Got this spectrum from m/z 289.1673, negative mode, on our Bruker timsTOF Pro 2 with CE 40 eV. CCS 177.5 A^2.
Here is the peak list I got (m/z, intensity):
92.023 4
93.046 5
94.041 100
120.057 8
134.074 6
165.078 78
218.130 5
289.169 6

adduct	[M-H]-
formula	C15H22N4O2
smiles	CCNC(=O)c1ccc(NC2CCCC3OCCC23)nn1
name	N-ethyl-6-[(octahydro-1-benzofuran-4-yl)amino]pyridazine-3-carboxamide
